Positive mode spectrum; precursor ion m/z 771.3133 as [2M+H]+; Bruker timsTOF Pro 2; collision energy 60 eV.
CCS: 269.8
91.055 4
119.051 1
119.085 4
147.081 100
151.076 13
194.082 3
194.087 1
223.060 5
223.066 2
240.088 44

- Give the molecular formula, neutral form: C21H23NO6
- Fragment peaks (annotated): 240.088 C11H14NO5+, 223.060 C11H11O5+, 151.076 C9H11O2+, 147.081 C10H11O+, 91.055 C7H7+
- RDB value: 11
- Connectivity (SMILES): CCOc1cc(C(=O)NC2CCCOc3ccccc32)ccc1OCC(=O)O
